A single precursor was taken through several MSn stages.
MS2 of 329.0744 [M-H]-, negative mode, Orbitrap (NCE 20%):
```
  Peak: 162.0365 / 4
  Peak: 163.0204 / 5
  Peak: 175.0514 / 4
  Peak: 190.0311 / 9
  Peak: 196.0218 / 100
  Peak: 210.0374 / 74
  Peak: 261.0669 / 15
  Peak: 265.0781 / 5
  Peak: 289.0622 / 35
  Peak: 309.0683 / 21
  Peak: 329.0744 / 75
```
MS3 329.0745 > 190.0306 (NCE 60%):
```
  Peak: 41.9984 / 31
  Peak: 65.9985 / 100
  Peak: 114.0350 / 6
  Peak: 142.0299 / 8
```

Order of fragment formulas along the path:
C17H11F2N2O3- -(C7H6FNO)-> C10H5FNO2-
Q: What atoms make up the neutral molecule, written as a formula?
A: C17H12F2N2O3
Q: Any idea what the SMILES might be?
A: C(=O)(CN1C(=O)c2ccccc2C(F)(F)C1=O)Nc1ccccc1
